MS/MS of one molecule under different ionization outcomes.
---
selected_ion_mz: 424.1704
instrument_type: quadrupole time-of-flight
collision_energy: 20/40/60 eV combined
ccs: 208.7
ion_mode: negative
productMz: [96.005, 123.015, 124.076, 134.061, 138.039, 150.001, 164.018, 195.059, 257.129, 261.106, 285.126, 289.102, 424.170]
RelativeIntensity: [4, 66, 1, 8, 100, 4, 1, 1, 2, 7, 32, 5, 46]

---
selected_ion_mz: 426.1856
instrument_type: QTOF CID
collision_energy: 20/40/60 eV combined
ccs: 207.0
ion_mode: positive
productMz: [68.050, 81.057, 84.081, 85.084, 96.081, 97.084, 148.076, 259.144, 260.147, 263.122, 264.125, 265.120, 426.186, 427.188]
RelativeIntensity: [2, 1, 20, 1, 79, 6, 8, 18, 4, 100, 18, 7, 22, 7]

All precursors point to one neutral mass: 425.1777 from 424.1704 as [M-H]-, 425.1783 from 426.1856 as [M+H]+.
Q: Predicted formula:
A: C23H27N3O3S
Q: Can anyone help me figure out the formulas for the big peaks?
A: from the [M+H]+ precursor, 263.122 C14H19N2OS+, 259.144 C15H19N2O2+, 148.076 C9H10NO+, 96.081 C6H10N+, 84.081 C5H10N+
Q: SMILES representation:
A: CSc1cccc(NC(=O)CN2CCCCC2C(=O)Nc2ccc3c(c2)CCO3)c1
